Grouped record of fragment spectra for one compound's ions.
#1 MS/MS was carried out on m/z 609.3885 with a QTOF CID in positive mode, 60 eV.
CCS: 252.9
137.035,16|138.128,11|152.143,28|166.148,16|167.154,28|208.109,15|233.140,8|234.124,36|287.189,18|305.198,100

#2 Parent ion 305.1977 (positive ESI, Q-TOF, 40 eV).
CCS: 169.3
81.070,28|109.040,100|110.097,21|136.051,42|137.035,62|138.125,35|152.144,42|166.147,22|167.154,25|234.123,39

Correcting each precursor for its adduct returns 304.1906 from 609.3885 as [2M+H]+; 304.1904 from 305.1977 as [M+H]+.
FORMULA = C16H24N4O2
FRAGMENTS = from the [2M+H]+ precursor, 305.198 C16H25N4O2+, 287.189 C16H23N4O+, 234.124 C12H16N3O2+, 167.154 C10H19N2+, 152.143 C10H18N+
NAME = 2-{3-ethyl-octahydro-1H-pyrido[1,2-a]pyrazine-2-carbonyl}-5-methoxypyrimidine
SMILES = CCC1CN2CCCCC2CN1C(=O)c1ncc(OC)cn1
